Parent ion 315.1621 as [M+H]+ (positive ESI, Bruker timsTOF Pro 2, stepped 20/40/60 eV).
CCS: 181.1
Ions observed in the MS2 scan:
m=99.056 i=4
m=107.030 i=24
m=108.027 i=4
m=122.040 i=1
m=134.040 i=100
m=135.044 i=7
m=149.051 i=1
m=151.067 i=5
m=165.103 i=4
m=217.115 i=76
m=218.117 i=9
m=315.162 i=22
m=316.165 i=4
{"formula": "C17H19FN4O", "smiles": "n1cc(OC2CCCC2NCc2ccc(C#N)c(F)c2)cn1C"}
